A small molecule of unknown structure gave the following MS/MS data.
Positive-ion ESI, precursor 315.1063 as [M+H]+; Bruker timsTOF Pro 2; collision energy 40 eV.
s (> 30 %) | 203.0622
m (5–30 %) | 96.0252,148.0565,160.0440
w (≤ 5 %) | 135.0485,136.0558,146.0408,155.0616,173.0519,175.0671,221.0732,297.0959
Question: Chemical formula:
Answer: C16H12F2N4O
Question: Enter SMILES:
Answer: Cc1cc(F)ccc1-n1ccc(C(=O)Nc2cccc(F)n2)n1
Question: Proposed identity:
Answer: 1-(4-fluoro-2-methylphenyl)-N-(6-fluoropyridin-2-yl)-1H-pyrazole-3-carboxamide
